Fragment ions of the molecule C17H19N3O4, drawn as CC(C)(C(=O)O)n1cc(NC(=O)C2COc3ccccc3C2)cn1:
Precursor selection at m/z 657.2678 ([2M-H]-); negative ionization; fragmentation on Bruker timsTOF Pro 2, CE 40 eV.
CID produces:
**Big peaks (> 30 %)** 328.131
**Mid-size peaks (5–30 %)** 284.141, 147.045, 257.129
**Small peaks (≤ 5 %)** 242.093, 200.072, 266.131, 124.087, 150.067
